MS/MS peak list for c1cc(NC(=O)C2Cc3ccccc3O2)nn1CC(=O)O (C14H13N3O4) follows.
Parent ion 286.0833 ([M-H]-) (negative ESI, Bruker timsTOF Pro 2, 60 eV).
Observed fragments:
ions <- data.frame(moz = c(162.0567, 144.0458, 119.0506, 117.0348, 93.0343, 81.0329),
  int = c(2, 12, 100, 21, 12, 11))
